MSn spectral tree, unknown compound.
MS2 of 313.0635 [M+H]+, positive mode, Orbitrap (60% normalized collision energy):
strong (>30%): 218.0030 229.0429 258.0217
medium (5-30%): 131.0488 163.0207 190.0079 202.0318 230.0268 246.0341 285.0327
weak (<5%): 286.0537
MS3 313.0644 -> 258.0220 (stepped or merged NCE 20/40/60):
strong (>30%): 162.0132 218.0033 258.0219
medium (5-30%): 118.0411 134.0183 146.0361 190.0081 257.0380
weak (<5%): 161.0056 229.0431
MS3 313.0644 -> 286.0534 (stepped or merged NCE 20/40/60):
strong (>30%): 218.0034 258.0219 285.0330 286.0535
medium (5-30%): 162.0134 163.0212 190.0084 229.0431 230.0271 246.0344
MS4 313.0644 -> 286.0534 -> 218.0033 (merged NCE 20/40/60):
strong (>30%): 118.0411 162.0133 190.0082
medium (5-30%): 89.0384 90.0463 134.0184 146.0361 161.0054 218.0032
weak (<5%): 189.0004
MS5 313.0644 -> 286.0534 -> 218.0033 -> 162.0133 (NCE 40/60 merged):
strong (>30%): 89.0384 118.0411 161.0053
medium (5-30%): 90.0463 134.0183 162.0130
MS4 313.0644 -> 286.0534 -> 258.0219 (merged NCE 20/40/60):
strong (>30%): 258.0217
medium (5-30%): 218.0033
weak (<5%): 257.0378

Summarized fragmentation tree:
C16H13N2O3S+ -(C3H5N)-> C13H8NO3S+
C16H13N2O3S+ -(CHN)-> C15H12NO3S+ -(C2H4)-> C13H8NO3S+
Neutral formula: C16H12N2O3S
Which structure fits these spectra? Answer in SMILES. c12cc(OCC)ccc1cc(-c1csc(CC#N)n1)c(=O)o2
